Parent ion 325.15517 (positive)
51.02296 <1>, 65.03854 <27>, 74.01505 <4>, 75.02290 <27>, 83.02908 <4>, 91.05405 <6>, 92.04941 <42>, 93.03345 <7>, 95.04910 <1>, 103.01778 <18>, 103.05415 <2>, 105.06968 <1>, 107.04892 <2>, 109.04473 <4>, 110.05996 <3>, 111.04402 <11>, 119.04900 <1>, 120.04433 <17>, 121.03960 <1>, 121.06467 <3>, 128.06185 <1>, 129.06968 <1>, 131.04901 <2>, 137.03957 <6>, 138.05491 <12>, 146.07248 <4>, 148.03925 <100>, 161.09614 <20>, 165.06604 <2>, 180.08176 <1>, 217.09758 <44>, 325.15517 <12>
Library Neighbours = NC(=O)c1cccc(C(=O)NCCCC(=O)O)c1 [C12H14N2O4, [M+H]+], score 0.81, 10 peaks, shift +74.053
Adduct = [M+H]+
Candidate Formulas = C14H23F3N2OS (-1.3 ppm), C19H20N2O3 (+1.5 ppm), C13H21N6O2P (+4.7 ppm); 21 CHNOPSFCl formulas within 5 ppm
Formula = C19H20N2O3
Fragments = 217.09758 C12H13N2O2+; 148.03925 C8H6NO2+; 92.04941 C6H6N+; 75.02290 C6H3+; 65.03854 C5H5+
Rdbe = 11
Smiles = COc1ccccc1C1CCCN1C(=O)c1cccc(C(N)=O)c1
Instrument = Orbitrap ID-X, MSn scans merged into one pseudo-MS2
Collision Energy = stepped or merged NCE 15/20/30/40/60
